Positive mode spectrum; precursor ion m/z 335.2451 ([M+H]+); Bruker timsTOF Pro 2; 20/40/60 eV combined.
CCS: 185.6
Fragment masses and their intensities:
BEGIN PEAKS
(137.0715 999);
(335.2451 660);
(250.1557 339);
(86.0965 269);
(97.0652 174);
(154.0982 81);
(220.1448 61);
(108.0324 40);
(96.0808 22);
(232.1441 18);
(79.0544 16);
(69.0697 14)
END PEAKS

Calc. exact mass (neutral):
334.2369
What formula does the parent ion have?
C18H31N4O2+
Write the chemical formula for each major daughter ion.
250.1557 C13H20N3O2+, 154.0982 C7H12N3O+, 137.0715 C7H9N2O+, 97.0652 C6H9O+, 86.0965 C5H12N+
The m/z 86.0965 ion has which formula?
C5H12N+
Parent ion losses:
C5H11N (piperidine) to 250.1557
What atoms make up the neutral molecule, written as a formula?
C18H30N4O2
From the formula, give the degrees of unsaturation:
6
Moieties:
amide; tertiary amine; piperidine; pyrazole
Elucidated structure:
CCCc1cc(C(=O)NCC2(N3CCCCC3)CCOCC2)[nH]n1
